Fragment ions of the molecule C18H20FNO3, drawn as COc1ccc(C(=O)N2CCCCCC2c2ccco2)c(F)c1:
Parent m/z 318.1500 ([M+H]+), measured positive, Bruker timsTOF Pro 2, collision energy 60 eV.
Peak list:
m/z: 77.039,79.055,82.022,95.030,97.046,110.017,138.012,153.036
RelativeIntensity: 0.32,0.08,0.05,0.39,0.10,0.46,0.05,1.00
assignment: C6H5+,-,C5H3F+,C6H4F+,C6H6F+,C6H3FO+,C7H3FO2+,C8H6FO2+
Collision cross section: 169.3
